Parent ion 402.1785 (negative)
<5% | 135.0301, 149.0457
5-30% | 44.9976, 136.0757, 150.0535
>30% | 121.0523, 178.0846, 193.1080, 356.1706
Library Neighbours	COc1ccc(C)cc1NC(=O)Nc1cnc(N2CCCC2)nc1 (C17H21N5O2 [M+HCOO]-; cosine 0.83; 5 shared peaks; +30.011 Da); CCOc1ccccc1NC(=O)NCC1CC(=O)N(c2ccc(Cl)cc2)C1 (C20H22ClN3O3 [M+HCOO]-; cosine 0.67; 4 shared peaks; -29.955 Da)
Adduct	[M+HCOO]-
Formula	C18H23N5O3
Groups	methoxy; urea; benzene ring; pyrrolidine; pyrimidine
Smiles	N(C(=O)Nc1cnc(OC)nc1N1CCCC1)c1ccc(OC)cc1C
Instrument	Orbitrap ID-X
Collision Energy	merged NCE 15/20/60
